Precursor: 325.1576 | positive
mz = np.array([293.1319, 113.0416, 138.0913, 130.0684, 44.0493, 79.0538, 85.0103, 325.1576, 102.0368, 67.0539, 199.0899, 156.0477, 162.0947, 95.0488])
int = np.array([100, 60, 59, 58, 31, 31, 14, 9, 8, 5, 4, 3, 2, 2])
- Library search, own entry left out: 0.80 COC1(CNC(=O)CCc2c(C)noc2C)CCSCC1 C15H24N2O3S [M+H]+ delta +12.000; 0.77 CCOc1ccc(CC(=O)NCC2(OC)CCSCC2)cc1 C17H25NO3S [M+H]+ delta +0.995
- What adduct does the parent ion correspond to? [M+H]+
- Possible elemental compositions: C11H25ClN6OS (+1.3 ppm), C16H24N2O3S (-1.4 ppm), C24H20O (-3.4 ppm); 20 CHNOPSFCl formulas within 5 ppm
- What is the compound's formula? C16H24N2O3S
- Major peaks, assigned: 293.1319 C15H21N2O2S+, 138.0913 C8H12NO+, 130.0684 C6H12NS+, 113.0416 C6H9S+, 44.0493 C2H6N+
- Translate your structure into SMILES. COC1(CNC(=O)NCCOc2ccccc2)CCSCC1
- Which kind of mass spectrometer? Orbitrap ID-X
- Collision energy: stepped or merged NCE 15/20/60
